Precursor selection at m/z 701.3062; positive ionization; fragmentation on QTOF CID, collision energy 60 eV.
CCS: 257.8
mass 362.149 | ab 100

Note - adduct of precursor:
[2M+Na]+
Predicted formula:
C19H21N3O3
Assign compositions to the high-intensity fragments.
362.149 C19H21N3NaO3+
Compute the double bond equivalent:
11
